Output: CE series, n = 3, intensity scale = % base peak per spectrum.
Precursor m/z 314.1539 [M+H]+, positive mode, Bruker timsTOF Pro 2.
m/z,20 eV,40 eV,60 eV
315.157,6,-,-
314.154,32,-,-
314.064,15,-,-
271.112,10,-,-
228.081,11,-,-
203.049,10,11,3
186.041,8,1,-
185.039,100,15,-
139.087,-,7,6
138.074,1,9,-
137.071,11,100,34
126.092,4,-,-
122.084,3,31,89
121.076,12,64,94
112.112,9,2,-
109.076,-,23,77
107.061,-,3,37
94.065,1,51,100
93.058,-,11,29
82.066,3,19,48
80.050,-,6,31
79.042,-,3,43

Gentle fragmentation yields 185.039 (C7H9N2O2S+) as the main ion, while stronger fragmentation makes 94.065 (C6H8N+) the main ion.
Assign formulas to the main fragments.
228.081 C9H14N3O2S+; 185.039 C7H9N2O2S+; 122.084 C7H10N2+; 121.076 C7H9N2+; 109.076 C6H9N2+; 107.061 C6H7N2+; 94.065 C6H8N+; 93.058 C6H7N+
Top-ranked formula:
C14H23N3O3S
Inferred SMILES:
CN(C)c1ccc(S(=O)(=O)N(C)CCC2CCCO2)cn1
Name:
6-(dimethylamino)-N-methyl-N-[2-(oxolan-2-yl)ethyl]pyridine-3-sulfonamide
